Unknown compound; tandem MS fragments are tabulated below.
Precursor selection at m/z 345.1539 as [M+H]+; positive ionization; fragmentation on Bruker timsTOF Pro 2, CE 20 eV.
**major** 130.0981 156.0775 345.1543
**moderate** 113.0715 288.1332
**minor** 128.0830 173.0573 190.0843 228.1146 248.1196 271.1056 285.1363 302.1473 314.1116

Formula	C15H19F3N4O2
Groups	urea, benzene ring, trifluoromethyl
Smiles	CNC(=O)NC1CN(C(=O)NCCc2ccc(C(F)(F)F)cc2)C1
